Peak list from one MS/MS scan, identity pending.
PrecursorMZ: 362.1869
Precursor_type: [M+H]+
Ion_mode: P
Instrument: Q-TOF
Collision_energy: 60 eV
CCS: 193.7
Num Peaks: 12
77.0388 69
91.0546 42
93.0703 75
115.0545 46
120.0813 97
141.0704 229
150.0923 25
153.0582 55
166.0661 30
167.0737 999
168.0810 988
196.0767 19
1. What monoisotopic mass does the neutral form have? 361.1790
2. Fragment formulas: 168.0810 C12H10N+; 167.0737 C12H9N+; 120.0813 C8H10N+
3. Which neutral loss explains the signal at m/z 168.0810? C10H14N2O2
4. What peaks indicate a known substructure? 77.0388 = phenyl
5. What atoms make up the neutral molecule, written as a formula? C22H23N3O2
6. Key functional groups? amide, methoxy, benzene ring, pyridine
7. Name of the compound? N-[(4-methoxy-3,5-dimethylpyridin-2-yl)methyl]-1H,2H,3H-cyclopenta[b]quinoline-9-carboxamide
8. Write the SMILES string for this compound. COc1c(C)cnc(CNC(=O)c2c3c(nc4ccccc24)CCC3)c1C
